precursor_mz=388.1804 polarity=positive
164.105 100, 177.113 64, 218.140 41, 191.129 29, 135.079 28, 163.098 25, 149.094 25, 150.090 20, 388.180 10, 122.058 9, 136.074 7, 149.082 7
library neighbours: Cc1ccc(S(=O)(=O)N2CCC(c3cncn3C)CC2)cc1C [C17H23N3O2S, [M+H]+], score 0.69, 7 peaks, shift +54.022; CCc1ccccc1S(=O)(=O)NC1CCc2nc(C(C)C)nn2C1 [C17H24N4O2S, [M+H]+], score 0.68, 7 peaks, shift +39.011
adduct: [M+H]+
neutral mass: 387.1729
candidate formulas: C19H25N5O2S (+0.6 ppm), C13H31Cl2N7S (-1.9 ppm), C16H23F2N5O4 (+3.4 ppm); 38 CHNOPSFCl formulas within 5 ppm
formula: C19H25N5O2S
fragments: 218.140 C11H16N5+, 177.113 C9H13N4+, 164.105 C8H12N4+
smiles: C1CN(C2=CC3=NC(C)CN3C=N2)CCN1S(=O)(=O)c1ccc(C)c(C)c1
name: 1-(3,4-DIMETHYLBENZENESULFONYL)-4-{2-METHYL-2H,3H-IMIDAZO[1,2-C]PYRIMIDIN-7-YL}PIPERAZINE
instrument: Orbitrap ID-X
collision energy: NCE 60
